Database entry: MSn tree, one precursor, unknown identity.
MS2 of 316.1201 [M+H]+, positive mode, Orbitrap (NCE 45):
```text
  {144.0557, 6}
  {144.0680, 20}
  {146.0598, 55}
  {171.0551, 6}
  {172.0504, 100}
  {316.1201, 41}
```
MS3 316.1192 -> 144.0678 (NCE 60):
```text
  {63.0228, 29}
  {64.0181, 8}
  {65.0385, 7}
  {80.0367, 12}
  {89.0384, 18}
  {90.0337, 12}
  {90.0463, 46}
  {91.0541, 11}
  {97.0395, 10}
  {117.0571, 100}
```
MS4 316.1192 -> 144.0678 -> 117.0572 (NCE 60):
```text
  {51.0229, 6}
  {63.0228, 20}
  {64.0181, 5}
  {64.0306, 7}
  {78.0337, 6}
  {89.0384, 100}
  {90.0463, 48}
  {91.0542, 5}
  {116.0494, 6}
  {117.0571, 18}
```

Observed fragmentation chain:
C18H14N5O+ -(C9H6N3O)-> C9H8N2+ -(CHN)-> C8H7N+
1. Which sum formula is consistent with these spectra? C18H13N5O
2. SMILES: O=C(Nc1cccc2ncccc12)c1ccc(-n2cccn2)nc1
